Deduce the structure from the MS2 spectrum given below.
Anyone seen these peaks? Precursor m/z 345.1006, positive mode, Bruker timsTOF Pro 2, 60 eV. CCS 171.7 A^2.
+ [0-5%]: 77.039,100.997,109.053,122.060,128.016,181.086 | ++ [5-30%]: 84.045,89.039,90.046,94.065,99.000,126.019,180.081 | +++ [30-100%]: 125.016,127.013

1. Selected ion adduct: [M+H]+
2. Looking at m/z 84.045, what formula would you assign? C4H6NO+
3. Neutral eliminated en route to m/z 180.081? C5H8ClNO3
4. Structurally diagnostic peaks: 125.016 = chlorobenzyl, 77.039 = phenyl
5. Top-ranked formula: C18H17ClN2O3
6. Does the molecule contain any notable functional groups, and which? amide; lactam; benzene ring; aryl chloride
7. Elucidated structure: O=C1CCC(C(=O)Nc2ccccc2OCc2cccc(Cl)c2)N1
